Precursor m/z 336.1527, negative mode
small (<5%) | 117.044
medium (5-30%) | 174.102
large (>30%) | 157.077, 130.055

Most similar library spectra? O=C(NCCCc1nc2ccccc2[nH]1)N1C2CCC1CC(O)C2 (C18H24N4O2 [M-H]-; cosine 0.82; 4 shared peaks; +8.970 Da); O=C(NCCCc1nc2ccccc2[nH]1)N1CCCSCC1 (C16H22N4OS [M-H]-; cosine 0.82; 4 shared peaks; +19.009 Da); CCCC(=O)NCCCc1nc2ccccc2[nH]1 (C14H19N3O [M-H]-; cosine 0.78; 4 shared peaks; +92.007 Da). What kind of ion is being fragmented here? [M-H]-. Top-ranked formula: C20H20FN3O. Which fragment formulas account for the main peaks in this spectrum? 174.102 C10H12N3-, 157.077 C10H9N2-, 117.044 C7H5N2-. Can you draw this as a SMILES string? O=C(NCCCc1nc2ccccc2[nH]1)C1CC1c1ccc(F)cc1. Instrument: Bruker timsTOF Pro 2. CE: 60 eV. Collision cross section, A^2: 196.9.
